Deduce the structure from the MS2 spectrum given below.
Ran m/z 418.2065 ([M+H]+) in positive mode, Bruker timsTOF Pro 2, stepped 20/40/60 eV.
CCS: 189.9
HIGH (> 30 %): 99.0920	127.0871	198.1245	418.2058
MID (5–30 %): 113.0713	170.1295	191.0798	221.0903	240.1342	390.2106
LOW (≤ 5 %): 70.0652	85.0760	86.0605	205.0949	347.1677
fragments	221.0903 C9H12F3N2O+, 170.1295 C8H16N3O+, 127.0871 C6H11N2O+, 113.0713 C5H9N2O+, 99.0920 C5H11N2+
formula	C18H26F3N5O3
rdbe	7
smiles	Cc1nn(CC(F)(F)F)c(C)c1C1COCCN1C(=O)CN1CCN(C)C(=O)C1
